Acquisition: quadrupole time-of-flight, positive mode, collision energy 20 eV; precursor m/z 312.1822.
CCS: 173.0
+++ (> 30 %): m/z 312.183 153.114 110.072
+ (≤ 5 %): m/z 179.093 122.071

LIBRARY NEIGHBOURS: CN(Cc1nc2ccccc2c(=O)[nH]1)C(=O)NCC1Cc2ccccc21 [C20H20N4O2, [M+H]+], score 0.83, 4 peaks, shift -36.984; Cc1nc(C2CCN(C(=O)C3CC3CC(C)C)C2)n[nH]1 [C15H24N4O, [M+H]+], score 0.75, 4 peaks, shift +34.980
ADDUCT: [M+H]+
FORMULA: C17H21N5O
PRECURSOR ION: C17H22N5O+
GROUPS: urea; benzene ring
NAME: 3-methyl-1-(2-phenylprop-2-en-1-yl)-3-({5H,6H,7H-pyrrolo[2,1-c][1,2,4]triazol-3-yl}methyl)urea
SMILES: C=C(CNC(=O)N(C)Cc1nnc2n1CCC2)c1ccccc1
